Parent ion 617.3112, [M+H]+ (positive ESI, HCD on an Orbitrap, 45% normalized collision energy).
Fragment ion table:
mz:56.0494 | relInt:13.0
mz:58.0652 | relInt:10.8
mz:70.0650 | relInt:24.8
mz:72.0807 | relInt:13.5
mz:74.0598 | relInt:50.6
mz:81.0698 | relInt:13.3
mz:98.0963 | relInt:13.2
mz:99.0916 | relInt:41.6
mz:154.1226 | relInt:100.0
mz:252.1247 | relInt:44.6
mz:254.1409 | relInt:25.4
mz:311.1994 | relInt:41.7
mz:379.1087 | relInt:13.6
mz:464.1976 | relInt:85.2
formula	C33H41ClN8O2
smiles	CCC(=O)NC1CCC(N2C(=O)N(c3ccccc3Cl)Cc3cnc(Nc4ccc(N5CCN(C)CC5)c(C)c4)nc32)CC1
